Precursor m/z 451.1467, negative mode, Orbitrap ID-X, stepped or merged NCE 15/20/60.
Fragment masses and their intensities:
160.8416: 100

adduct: [M+Cl]-
candidate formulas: C13H30FN6O4PS (+0.5 ppm), C22H28N2O4S (+0.8 ppm), C19H32ClF3O2S (+2.2 ppm), C19H26F2N2O6 (+3.4 ppm); 71 CHNOPSFCl formulas within 5 ppm
formula: C22H28N2O4S
